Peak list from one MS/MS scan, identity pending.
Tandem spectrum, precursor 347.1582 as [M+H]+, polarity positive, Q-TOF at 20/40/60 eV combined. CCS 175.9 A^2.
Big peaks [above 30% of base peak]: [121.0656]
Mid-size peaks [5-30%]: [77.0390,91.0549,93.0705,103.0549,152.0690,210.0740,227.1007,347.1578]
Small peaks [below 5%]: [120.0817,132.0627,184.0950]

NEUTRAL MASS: 346.1504
PRECURSOR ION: C16H22F3N2O3+
FRAGMENTS: 227.1007 C8H14F3N2O2+, 210.0740 C8H11F3NO2+, 152.0690 C6H9F3N+, 103.0549 C5H8FO+, 77.0390 C6H5+
FORMULA: C16H21F3N2O3
RDBE: 6
GROUPS: methoxy, urea, piperidine, furan, trifluoromethyl
SMILES: COC1(C(F)(F)F)CCN(C(=O)NC2CCCc3occc32)CC1
